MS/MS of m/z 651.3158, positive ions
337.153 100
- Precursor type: [2M+Na]+
- Which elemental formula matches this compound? C18H22N2O3
- Formula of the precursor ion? C36H44N4NaO6+
- Determine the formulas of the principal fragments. 337.153 C18H22N2NaO3+
- Instrument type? Bruker timsTOF Pro 2
- CE: stepped 20/40/60 eV
- CCS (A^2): 249.9
